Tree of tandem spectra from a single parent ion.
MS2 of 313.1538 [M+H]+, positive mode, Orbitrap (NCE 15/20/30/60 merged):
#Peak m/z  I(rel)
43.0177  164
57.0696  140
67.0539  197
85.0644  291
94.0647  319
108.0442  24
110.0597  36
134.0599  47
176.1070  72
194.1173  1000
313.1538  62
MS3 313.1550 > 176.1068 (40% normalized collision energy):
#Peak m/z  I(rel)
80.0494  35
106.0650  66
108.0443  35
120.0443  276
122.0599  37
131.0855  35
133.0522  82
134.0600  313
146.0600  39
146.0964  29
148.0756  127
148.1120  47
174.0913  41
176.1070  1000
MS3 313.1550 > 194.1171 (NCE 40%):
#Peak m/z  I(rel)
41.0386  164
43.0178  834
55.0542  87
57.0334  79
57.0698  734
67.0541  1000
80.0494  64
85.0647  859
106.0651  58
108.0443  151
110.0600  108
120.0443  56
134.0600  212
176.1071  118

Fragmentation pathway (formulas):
C18H21N2O3+ -(C7H7NO2)-> C11H14NO+
C18H21N2O3+ -(C7H5NO)-> C11H16NO2+
- Give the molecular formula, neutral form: C18H20N2O3
- Structure, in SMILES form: O1CCCC1COc1ccccc1NC(=O)Nc1ccccc1
